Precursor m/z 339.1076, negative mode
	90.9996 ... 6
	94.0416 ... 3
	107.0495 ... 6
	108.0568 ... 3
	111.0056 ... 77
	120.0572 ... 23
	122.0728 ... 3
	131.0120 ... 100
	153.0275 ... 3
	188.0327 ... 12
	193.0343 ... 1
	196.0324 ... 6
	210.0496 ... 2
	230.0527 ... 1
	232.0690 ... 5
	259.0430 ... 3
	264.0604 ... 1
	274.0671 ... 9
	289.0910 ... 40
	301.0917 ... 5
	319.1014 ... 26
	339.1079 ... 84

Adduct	[M-H]-
Formula	C15H15F3N4O2
Neutral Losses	FH (hydrogen fluoride) to 319.1014
Smiles	c1n[nH]c(C2CCOC2CN(C)C(=O)c2cc(F)c(F)cc2F)n1
Instrument	Bruker timsTOF Pro 2
Collision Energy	stepped 20/40/60 eV
Ccs	169.6
